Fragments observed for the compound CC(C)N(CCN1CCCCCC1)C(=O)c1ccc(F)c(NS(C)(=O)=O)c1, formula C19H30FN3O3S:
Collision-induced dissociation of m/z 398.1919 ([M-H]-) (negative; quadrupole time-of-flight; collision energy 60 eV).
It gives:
S, above 30% of base peak:
207.094 [C11H12FN2O-] 285.071 [C12H14FN2O3S-]
M, 5-30%:
63.963 [O2S-] 76.971 [CHO2S-] 78.985 [CH3O2S-] 89.026 110.035 135.037 163.031 164.039 165.048 179.063 187.012 [C7H6FNO2S-] 195.092 195.096 243.021 243.031 257.040 [C10H10FN2O3S-] 320.212 [C18H27FN3O-]
W, below 5%:
257.037
